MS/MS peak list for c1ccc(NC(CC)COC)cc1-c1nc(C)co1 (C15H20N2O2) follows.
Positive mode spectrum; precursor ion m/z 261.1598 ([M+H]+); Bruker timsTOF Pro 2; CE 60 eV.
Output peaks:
77.039	40	C6H5+
89.039	47
92.050	27	C6H6N+
104.050	26
106.066	31
117.058	29	C8H7N+
119.061	34
130.066	100	C9H8N+
143.061	49	C9H7N2+
145.077	39	C9H9N2+
158.061	27	C10H8NO+
199.087	49	C12H11N2O+
Collision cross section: 163.8
